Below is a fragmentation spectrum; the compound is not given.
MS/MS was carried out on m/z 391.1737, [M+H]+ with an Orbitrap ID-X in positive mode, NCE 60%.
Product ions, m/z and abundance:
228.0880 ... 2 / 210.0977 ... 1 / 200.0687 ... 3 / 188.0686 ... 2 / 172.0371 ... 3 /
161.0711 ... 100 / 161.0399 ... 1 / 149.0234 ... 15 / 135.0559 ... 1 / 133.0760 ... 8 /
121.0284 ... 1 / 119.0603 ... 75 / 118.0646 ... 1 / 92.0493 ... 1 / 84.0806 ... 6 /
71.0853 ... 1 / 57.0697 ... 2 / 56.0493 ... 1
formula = C20H21F3N4O
groups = tertiary amine, aniline nitrogen, benzene ring, piperazine, imidazole, trifluoromethyl
name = Flibanserin
smiles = FC(F)(F)c1cccc(N2CCN(CCn3c(=O)[nH]c4ccccc43)CC2)c1
